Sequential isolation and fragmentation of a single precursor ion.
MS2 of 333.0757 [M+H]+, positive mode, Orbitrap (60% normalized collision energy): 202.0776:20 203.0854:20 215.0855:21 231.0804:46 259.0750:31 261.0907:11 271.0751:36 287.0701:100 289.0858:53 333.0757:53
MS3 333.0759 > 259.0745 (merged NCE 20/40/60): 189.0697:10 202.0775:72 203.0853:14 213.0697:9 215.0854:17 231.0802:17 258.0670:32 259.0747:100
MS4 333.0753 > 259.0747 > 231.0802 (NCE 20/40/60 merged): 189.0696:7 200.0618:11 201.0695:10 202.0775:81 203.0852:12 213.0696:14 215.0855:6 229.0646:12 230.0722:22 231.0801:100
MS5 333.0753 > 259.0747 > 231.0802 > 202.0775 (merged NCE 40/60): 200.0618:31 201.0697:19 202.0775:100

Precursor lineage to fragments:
C20H13O5+ -(C2H2O3)-> C18H11O2+ -(CO)-> C17H11O+ -(CHO)-> C16H10+
{"formula": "C20H12O5", "class": "1-benzopyrans", "smiles": "O=C1OC2(c3ccc(O)cc3Oc3cc(O)ccc32)c2ccccc21", "name": "fluorescein"}
